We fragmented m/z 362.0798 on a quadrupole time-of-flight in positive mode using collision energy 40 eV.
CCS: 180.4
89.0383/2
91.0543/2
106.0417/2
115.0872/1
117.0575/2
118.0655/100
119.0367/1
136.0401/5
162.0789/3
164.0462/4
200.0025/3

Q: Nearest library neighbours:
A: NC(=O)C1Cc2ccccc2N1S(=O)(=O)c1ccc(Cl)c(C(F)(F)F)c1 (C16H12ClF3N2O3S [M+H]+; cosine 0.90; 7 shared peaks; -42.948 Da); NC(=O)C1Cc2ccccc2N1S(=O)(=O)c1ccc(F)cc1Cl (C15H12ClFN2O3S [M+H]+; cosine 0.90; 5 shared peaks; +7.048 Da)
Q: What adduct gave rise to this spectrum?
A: [M+H]+
Q: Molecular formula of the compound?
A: C16H15N3O5S
Q: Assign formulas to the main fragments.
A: 136.0401 C7H6NO2+, 118.0655 C8H8N+
Q: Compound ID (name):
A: (2S)-1-(4-methyl-3-nitrobenzenesulfonyl)-2,3-dihydro-1H-indole-2-carboxamide
Q: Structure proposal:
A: Cc1ccc(S(=O)(=O)N2c3ccccc3CC2C(N)=O)cc1[N+](=O)[O-]
